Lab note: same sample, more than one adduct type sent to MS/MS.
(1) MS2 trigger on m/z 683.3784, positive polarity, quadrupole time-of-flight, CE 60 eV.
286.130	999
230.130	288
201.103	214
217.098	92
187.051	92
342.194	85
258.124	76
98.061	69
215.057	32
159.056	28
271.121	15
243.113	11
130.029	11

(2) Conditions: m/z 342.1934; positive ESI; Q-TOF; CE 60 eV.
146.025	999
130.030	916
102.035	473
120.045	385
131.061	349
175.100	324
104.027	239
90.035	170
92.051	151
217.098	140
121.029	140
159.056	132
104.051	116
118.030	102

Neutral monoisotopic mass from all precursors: 341.1856 from 683.3784 as [2M+H]+, 341.1861 from 342.1934 as [M+H]+.
Q: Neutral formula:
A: C18H23N5O2
Q: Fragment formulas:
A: from the [M+H]+ precursor, 146.025 C8H4NO2+, 131.061 C8H7N2+, 130.030 C8H4NO+, 120.045 C7H6NO+, 102.035 C7H4N+
Q: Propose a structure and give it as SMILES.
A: N1(C(=O)c2ccc(NC(=O)c3cn(C(C)(C)C)nn3)cc2)CCCC1
